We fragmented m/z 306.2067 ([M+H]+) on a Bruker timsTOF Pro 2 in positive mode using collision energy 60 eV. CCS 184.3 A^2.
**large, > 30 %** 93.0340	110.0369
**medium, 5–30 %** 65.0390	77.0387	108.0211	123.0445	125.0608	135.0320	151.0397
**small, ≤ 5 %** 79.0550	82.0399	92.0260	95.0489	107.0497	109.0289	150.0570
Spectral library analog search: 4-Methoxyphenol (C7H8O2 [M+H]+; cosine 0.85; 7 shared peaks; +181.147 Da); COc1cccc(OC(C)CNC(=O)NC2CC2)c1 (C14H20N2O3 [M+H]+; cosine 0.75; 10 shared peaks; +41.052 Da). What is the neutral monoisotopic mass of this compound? 305.1991. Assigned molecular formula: C18H27NO3. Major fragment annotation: 151.0397 C8H7O3+; 93.0340 C6H5O+; 65.0390 C5H5+. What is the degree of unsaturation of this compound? 6. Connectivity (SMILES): CCCOc1ccc(C(=O)NC2CCCCCC2)cc1OC. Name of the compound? N-cycloheptyl-3-methoxy-4-propoxybenzamide.
